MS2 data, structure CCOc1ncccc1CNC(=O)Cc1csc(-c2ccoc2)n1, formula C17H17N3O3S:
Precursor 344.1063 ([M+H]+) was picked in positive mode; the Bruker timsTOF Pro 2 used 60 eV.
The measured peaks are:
+++ [over 30%]: [108.045 80.051]
++ [5 to 30%]: [92.050 78.035 164.017 136.077]
+ [up to 5%]: [70.996 94.030]
